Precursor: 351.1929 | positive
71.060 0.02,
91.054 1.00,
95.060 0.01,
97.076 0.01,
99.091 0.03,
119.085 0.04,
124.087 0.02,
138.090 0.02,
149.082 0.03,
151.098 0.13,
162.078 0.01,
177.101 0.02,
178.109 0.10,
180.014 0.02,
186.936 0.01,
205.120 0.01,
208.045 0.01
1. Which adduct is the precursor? [M+H]+
2. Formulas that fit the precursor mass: C19H22N6O (+0.3 ppm), C11H24ClFN10 (-0.5 ppm), C16H23FN6O2 (-2.9 ppm), C17H27N4O2P (-4.4 ppm); 23 CHNOPSFCl formulas within 5 ppm
3. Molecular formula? C19H22N6O
4. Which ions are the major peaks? 119.085 C9H11+; 91.054 C7H7+
5. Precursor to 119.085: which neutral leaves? C10H12N6O
6. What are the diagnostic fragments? 91.054 = benzyl/tropylium
7. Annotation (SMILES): CCC(C(=O)Nc1cnn(-c2ncc(N(C)C)cn2)c1)c1ccccc1
8. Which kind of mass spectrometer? Orbitrap ID-X
9. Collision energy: 60% (normalized)
